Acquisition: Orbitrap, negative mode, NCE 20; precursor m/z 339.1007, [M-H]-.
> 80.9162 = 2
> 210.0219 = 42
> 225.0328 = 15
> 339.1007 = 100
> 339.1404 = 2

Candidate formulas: C21H15F3O (+1.4 ppm), C18H16F4O2 (-2.0 ppm), C15H20N2O5S (-3.9 ppm); 43 CHNOPSFCl formulas within 5 ppm. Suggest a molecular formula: C15H20N2O5S. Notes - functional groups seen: carboxylic acid, lactam, sulfonamide, benzene ring. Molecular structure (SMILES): CCCCC(NS(=O)(=O)c1ccc2c(c1)CCC(=O)N2)C(=O)O.
